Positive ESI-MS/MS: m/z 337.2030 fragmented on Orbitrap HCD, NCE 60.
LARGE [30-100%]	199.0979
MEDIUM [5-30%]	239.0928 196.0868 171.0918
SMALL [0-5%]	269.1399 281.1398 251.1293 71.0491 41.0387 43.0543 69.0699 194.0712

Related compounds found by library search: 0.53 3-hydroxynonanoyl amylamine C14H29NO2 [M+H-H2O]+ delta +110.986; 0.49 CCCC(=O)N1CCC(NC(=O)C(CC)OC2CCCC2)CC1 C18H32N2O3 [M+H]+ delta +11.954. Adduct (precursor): [M+H]+. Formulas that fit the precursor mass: C17H25FN4O2 (-1.3 ppm), C20H24N4O (+2.1 ppm), C10H22F2N10O (+3.3 ppm); 14 CHNOPSFCl formulas within 5 ppm. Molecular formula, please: C20H24N4O. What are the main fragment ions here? 281.1398 C16H17N4O+; 269.1399 C15H17N4O+; 251.1293 C15H15N4+; 239.0928 C13H11N4O+; 199.0979 C11H11N4+; 196.0868 C12H10N3+; 171.0918 C11H11N2+. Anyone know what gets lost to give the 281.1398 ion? C4H8. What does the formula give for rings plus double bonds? 11. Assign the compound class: Quinolines and derivatives / Aminoquinolines and derivatives. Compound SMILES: CCCc1nc(-c2cc3ccc(C)cc3nc2NC2CCCC2)no1. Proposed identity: N-cyclopentyl-7-methyl-3-(5-propyl-1,2,4-oxadiazol-3-yl)quinolin-2-amine.
